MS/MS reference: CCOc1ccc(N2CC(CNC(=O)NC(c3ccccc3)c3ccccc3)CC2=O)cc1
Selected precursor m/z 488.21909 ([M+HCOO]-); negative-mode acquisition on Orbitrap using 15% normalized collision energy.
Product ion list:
488.21805 / 147
442.21249 / 295 (C27H28N3O3-)
233.12831 / 443
208.07567 / 89
44.99763 / 999
